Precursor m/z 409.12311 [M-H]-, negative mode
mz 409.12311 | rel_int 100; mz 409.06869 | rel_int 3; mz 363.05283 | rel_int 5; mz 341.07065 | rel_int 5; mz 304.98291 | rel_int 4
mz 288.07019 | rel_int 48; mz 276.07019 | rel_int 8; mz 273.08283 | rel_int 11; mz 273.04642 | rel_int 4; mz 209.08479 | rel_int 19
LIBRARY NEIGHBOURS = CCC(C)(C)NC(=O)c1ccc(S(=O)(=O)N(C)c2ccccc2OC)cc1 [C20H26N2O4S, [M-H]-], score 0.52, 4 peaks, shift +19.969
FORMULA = C22H22N2O4S
RDBE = 13
GROUPS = amide; methoxy; aniline nitrogen; sulfonamide; benzene ring
SMILES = COc1ccccc1N(C)S(=O)(=O)c1ccc(C(=O)NCc2ccccc2)cc1
INSTRUMENT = Orbitrap ID-X
COLLISION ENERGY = NCE 20
